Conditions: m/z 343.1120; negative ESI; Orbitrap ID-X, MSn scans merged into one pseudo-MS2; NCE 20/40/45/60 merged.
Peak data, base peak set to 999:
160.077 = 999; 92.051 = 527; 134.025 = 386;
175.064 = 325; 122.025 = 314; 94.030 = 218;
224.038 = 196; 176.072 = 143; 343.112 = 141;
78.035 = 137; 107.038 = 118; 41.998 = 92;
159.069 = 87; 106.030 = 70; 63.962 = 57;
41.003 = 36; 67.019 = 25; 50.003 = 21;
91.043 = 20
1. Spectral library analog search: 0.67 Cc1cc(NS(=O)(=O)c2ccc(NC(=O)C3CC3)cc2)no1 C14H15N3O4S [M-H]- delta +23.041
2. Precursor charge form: [M-H]-
3. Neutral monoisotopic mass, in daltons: 344.1195
4. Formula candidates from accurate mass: C18H20N2O3S (-0.5 ppm), C21H16F4 (+1.3 ppm), C13H23F2O6P (-2.2 ppm); 39 CHNOPSFCl formulas within 5 ppm
5. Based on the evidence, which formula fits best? C18H20N2O3S
6. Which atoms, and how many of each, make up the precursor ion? C18H19N2O3S-
7. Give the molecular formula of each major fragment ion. 224.038 C10H10NO3S-, 160.077 C10H10NO-, 159.069 C10H9NO-, 92.051 C6H6N-, 63.962 O2S-, 41.998 CNO-, 41.003 C2HO-
8. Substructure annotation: amide; aniline nitrogen; sulfonamide; benzene ring
9. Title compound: N-[4-[(2,6-dimethylphenyl)sulfamoyl]phenyl]cyclopropanecarboxamide
10. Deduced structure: N(c1c(C)cccc1C)S(=O)(=O)c1ccc(NC(=O)C2CC2)cc1
